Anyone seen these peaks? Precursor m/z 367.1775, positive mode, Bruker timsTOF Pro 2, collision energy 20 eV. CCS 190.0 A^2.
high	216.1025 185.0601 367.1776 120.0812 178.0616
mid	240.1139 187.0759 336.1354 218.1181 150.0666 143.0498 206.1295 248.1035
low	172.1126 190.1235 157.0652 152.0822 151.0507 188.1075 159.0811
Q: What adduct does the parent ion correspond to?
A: [M+H]+
Q: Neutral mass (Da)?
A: 366.1692
Q: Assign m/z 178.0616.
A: C8H8N3O2+
Q: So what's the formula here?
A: C20H22N4O3
Q: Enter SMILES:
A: CN1C(=O)CCC(C(=O)N2CCc3nc[nH]c(=O)c3C2)C1c1ccccc1
Q: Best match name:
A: 1-methyl-5-{4-oxo-3H,4H,5H,6H,7H,8H-pyrido[4,3-d]pyrimidine-6-carbonyl}-6-phenylpiperidin-2-one
